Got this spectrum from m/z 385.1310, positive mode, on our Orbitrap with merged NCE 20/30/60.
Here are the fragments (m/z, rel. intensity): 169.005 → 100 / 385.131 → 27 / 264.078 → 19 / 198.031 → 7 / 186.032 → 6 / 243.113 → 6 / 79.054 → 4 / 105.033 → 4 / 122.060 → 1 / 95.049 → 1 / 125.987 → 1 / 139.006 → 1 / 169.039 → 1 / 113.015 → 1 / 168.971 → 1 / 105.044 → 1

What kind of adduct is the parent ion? [M+H]+. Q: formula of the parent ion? C21H22ClN2O3+. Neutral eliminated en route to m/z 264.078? C7H7NO. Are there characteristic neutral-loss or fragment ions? 105.033 = benzoyl. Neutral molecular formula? C21H21ClN2O3. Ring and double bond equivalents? 12. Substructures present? amide, methoxy, benzene ring, piperidine, pyrrolidine, aryl chloride. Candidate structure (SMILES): COc1cc(Cl)ccc1C(=O)N1CC2CC(NC(=O)c3ccccc3)C1C2.
